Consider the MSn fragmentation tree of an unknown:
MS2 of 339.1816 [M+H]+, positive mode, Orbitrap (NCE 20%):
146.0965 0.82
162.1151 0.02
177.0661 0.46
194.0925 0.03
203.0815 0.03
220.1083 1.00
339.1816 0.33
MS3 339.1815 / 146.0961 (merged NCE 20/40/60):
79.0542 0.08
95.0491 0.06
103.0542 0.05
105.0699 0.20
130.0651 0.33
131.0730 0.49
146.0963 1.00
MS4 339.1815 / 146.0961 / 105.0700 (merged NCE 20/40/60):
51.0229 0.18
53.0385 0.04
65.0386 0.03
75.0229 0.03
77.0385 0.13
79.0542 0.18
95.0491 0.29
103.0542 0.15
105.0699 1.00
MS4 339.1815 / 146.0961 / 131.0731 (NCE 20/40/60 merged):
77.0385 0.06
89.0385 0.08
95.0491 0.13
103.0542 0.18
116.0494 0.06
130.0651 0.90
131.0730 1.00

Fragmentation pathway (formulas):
C19H23N4O2+, minus C9H11N3O2 gives C10H12N+, minus C2H3N gives C8H9+
C19H23N4O2+, minus C9H11N3O2 gives C10H12N+, minus CH3 gives C9H9N+
- What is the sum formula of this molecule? C19H22N4O2
- Report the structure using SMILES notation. CN1CCN(C(=O)c2ccc(CNC(N)=O)cc2)Cc2ccccc21
